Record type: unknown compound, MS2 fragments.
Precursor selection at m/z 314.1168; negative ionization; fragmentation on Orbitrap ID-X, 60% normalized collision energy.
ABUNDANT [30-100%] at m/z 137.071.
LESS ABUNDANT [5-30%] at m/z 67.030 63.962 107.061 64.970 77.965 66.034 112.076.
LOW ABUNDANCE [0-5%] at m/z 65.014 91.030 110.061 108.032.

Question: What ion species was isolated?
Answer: [M-H]-
Question: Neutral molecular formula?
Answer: C13H21N3O4S
Question: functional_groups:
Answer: alcohol; sulfonamide; pyrazole
Question: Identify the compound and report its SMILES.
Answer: C1CC(NS(=O)(=O)c2cnn(C3CCOC3)c2)CCC1O
